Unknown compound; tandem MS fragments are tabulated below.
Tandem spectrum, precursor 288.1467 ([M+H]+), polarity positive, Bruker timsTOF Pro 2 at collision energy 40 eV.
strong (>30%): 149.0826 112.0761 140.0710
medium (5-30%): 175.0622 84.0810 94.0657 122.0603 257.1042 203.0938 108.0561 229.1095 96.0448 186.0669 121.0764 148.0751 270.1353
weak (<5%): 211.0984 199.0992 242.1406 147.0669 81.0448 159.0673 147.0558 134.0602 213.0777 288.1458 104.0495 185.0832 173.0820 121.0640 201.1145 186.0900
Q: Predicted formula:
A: C14H17N5O2
Q: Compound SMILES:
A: C1(=O)CC(C(=O)Nc2cnc3[nH]nc(C)c3c2)CCN1C
